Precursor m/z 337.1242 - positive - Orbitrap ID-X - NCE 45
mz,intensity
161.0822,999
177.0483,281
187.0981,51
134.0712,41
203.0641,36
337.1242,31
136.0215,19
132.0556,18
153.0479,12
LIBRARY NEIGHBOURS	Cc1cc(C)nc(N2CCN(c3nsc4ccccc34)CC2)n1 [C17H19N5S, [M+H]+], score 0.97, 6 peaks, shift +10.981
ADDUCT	[M+H]+
NEUTRAL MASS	336.1157
FORMULA	C17H16N6S
FRAGMENTS	187.0981 C10H11N4+, 177.0483 C9H9N2S+, 161.0822 C8H9N4+
RDBE	13
SMILES	c1ccc2c(N3CCN(c4nccn5nccc45)CC3)nsc2c1
